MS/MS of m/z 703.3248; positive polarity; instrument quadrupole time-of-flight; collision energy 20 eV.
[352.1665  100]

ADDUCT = [2M+H]+
NEUTRAL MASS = 351.1583
FORMULA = C20H21N3O3
FRAGMENTS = 352.1665 C20H22N3O3+
